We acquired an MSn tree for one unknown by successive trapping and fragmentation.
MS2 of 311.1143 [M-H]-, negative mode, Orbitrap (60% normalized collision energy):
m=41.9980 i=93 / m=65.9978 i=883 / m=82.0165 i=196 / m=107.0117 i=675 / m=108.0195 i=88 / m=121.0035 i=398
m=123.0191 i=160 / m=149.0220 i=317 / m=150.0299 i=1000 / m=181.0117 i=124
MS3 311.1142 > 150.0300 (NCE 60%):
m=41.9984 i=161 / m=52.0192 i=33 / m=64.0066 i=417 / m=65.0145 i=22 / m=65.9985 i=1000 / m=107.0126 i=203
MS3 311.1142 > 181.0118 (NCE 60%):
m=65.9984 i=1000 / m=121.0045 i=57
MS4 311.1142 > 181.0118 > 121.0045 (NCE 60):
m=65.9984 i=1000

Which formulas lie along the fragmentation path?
C16H15N4O3- -(C10H11NO)-> C6H4N3O2-
Question: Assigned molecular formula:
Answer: C16H16N4O3
Question: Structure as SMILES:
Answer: Cc1cccc(C)c1NC(=O)Cn1cnc2onc(C)c2c1=O
Question: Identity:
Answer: N-(2,6-DIMETHYLPHENYL)-2-{3-METHYL-4-OXO-4H,5H-[1,2]OXAZOLO[5,4-D]PYRIMIDIN-5-YL}ACETAMIDE
